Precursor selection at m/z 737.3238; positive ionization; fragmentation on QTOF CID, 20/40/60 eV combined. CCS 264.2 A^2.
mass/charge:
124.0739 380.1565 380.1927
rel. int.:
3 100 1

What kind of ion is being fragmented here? [2M+Na]+
Formula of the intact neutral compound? C17H22F3N3O2
Proposed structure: O=C(NC1CCN(c2ccccc2C(F)(F)F)C1)NC1(CO)CCC1
